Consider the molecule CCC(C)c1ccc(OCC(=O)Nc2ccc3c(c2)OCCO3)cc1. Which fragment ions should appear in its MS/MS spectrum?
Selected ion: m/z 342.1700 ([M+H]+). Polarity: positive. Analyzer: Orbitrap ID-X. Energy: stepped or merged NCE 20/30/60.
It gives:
164.0705	1.00
342.1695	0.60
149.0596	0.47
163.1116	0.32
286.1074	0.31
193.0732	0.29
151.0629	0.24
107.0489	0.18
